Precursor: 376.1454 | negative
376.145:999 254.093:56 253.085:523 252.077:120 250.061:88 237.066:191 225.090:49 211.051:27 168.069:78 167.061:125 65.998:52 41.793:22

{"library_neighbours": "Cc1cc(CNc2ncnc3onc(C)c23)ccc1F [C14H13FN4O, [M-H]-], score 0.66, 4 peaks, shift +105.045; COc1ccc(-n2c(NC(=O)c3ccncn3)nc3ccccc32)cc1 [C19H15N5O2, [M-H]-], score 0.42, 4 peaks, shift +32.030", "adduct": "[M-H]-", "candidate_formulas": "C13H26ClF2N3O5 (-0.6 ppm), C22H20FN3O2 (-3.4 ppm), C11H24N9O2PS (+4.1 ppm); 48 CHNOPSFCl formulas within 5 ppm", "formula": "C22H20FN3O2", "fragments": "254.093 C14H12N3O2-; 253.085 C14H11N3O2-; 252.077 C14H10N3O2-; 250.061 C14H8N3O2-; 237.066 C14H9N2O2-; 168.069 C11H8N2-; 167.061 C11H7N2-; 65.998 C3NO-", "rdbe": "14", "groups": "imide, benzene ring, indole, aryl fluoride", "smiles": "Cc1[nH]c2ccccc2c1C1=C(NCCc2ccc(F)cc2)C(=O)N(C)C1=O", "name": "IM-12", "instrument": "Orbitrap ID-X", "collision_energy": "stepped or merged NCE 20/45/60"}
